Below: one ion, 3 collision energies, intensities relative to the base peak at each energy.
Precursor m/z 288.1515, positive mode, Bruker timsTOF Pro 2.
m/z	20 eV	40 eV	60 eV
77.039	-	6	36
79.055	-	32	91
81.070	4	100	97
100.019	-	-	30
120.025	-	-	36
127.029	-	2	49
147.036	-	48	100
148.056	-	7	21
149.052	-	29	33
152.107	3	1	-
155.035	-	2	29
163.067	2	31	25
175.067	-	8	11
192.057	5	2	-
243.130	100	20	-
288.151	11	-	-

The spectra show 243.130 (C15H16FN2+) as the strongest signal at low energy, with 147.036 (C8H4FN2+) taking its place at high energy.
Adduct	[M+H]+
Fragments	243.130 C15H16FN2+, 175.067 C10H8FN2+, 163.067 C9H8FN2+, 149.052 C8H6FN2+, 147.036 C8H4FN2+, 127.029 C8H3N2+, 120.025 C7H3FN+, 100.019 C7H2N+
Formula	C16H18FN3O
Name	1-(2-cyano-3-fluorophenyl)-octahydro-1H-indole-2-carboxamide
Smiles	N#Cc1c(F)cccc1N1C(C(N)=O)CC2CCCCC21
